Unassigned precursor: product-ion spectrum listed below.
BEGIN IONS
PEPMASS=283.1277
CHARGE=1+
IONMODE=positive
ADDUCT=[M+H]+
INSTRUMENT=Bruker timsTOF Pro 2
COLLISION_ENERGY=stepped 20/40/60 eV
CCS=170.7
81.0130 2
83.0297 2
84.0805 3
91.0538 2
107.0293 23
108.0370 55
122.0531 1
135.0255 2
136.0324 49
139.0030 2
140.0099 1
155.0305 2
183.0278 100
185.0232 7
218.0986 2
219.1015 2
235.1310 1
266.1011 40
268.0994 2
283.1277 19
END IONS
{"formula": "C14H19FN2OS", "smiles": "CSCc1cc(C(=O)N2CCCC(N)C2)ccc1F"}
